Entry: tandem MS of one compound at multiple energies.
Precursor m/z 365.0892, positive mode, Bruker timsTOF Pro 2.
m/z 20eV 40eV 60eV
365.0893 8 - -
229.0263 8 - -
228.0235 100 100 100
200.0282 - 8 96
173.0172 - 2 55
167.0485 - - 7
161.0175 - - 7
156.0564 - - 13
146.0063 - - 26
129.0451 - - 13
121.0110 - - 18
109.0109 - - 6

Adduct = [M+H]+
Fragments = 200.0282 C10H6N3S+
Formula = C16H14F2N4O2S
Smiles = O=C(c1cnn2c(-c3cccs3)ccnc12)N1CCOCC(F)(F)C1
